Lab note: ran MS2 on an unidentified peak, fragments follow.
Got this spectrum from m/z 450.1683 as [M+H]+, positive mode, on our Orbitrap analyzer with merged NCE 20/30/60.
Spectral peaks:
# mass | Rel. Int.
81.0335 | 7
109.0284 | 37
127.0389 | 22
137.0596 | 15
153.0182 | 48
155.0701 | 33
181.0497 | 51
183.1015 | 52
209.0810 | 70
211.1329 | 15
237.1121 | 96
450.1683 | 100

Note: [M+H]+ assumed; M = 450.1683 - 1.0073 = 449.1610 Da.
100 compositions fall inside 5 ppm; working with C21H27N3O6S (-2.3 ppm; RDBE 10).
With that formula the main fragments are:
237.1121 C13H17O4+, loss of C8H11N3O2S
211.1329 C12H19O3+, loss of C9H9N3O3S
209.0810 C11H13O4+, loss of C10H15N3O2S
183.1015 C10H15O3+, loss of C11H13N3O3S
Rough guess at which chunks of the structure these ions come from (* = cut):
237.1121 *C(=O)c1cc(OCC)c(OCC)c(OCC)c1
211.1329 *c1cc(OCC)c(OCC)c(OCC)c1
The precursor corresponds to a C21H27N3O6S species with structure O(CC)c1c(OCC)cc(C(=O)Nc2ccc3c(c2)N(C)S(=O)(=O)N3C)cc1OCC.
